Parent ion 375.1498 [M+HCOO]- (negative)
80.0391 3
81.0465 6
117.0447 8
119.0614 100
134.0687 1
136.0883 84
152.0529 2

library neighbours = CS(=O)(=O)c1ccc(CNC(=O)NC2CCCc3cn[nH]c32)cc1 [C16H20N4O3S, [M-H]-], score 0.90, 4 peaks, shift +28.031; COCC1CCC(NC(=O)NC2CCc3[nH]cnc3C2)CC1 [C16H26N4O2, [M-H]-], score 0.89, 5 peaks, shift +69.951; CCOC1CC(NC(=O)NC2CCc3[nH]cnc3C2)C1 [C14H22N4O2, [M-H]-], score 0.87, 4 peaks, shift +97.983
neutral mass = 330.1514
formula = C17H22N4OS
smiles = CSc1ccccc1C(C)NC(=O)NC1CCCc2cn[nH]c21
instrument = Bruker timsTOF Pro 2
collision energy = 60 eV
ccs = 192.9
